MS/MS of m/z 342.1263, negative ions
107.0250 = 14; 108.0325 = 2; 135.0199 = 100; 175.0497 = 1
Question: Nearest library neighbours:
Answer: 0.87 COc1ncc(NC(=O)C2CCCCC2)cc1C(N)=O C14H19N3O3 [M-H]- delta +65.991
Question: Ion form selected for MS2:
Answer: [M-H]-
Question: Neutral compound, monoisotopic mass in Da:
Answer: 343.1332
Question: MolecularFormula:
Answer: C18H18FN3O3
Question: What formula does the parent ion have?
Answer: C18H17FN3O3-
Question: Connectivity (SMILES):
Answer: c1ccc(F)cc1Cn1cc(NC(=O)CN2CCCC2=O)ccc1=O
Question: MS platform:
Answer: Bruker timsTOF Pro 2
Question: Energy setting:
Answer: 60 eV
Question: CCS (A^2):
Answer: 188.1
